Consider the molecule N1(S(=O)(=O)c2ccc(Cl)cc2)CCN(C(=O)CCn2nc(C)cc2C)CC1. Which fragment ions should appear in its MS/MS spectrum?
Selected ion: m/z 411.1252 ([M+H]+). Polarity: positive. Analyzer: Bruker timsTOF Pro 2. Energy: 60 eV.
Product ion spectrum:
        M/Z  norm. int.
     85.076           7
     86.084           3
     97.076         100
    109.076           7
    111.000           7
    151.087           6
    261.046           3
CCS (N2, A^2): 189.7
